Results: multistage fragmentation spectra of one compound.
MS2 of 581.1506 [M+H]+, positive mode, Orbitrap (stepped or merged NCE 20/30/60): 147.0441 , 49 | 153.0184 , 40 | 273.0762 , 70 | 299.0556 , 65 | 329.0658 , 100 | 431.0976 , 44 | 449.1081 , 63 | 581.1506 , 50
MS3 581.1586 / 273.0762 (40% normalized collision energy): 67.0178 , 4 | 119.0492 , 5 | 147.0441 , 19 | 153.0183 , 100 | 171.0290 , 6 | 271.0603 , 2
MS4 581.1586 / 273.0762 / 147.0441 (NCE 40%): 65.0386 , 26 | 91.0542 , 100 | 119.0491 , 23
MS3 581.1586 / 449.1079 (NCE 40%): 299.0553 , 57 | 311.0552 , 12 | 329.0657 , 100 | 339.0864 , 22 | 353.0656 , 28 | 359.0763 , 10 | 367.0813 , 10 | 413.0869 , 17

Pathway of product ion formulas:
C26H29O15+, minus C11H16O10 gives C15H13O5+, minus C6H6O3 gives C9H7O2+
C26H29O15+, minus C5H8O4 gives C21H21O11+
{"formula": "C26H28O15", "smiles": "O=c1cc(-c2ccc(O)c(O)c2)oc2c(C3OC(CO)C(O)C(O)C3OC3OCC(O)C(O)C3O)c(O)cc(O)c12", "name": "2''-O-beta-D-Xylopyranosylorientin"}
